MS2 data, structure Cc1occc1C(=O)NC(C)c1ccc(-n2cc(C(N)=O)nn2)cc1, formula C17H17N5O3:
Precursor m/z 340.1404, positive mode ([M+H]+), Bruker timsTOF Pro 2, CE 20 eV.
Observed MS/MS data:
DOMINANT (above 30% of base peak): 187.087	170.061	144.082
INTERMEDIATE (5-30%): 109.029	120.081	340.141
MINOR (below 5%): 323.114	126.055
Ion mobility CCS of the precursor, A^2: 193.0
